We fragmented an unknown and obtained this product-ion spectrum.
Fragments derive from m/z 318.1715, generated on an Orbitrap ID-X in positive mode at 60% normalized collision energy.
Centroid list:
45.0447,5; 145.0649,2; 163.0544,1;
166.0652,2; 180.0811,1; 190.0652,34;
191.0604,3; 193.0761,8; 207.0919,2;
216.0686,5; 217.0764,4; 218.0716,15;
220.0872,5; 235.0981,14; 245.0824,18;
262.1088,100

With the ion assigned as [M+H]+, the free molecule has mass 318.1715 - 1.0073 = 317.1642.
Neutral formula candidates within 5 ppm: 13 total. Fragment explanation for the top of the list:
C19H19N5 +0.6 ppm, 99%
C11H20F5N5 +1.1 ppm, 95%
C15H24FNO5 +1.2 ppm, 60%
Going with C19H19N5 here - most fragments fit it, +0.6 ppm off, RDBE 13.
Interpreting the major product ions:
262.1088 C15H12N5+, loss of butene (C4H8)
245.0824 C15H9N4+, loss of C4H11N
Matched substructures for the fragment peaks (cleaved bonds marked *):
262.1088 *n1nc(-c2cccc3ccccc23)c2c(N)ncnc21
245.0824 *c1ncnc2c1c(-c1cccc3ccccc13)nn2*
Which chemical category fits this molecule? Benzenoids / Naphthalenes
Best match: CC(C)(C)n1nc(-c2cccc3ccccc23)c2c(N)ncnc21 [C19H19N5]
